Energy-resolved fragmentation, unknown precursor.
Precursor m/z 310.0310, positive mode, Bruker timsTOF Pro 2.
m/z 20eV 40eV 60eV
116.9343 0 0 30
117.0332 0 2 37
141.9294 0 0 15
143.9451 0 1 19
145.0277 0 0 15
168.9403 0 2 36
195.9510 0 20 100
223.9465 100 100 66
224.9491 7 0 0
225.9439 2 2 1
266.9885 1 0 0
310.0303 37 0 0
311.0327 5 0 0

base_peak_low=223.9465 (C7H3BrN3O+); base_peak_high=195.9510 (C6H3BrN3+)
Q: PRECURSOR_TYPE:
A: [M+H]+
Q: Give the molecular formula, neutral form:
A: C11H12BrN5O
Q: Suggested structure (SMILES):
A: O=C(c1cnn2cc(Br)cnc12)N1CCNCC1
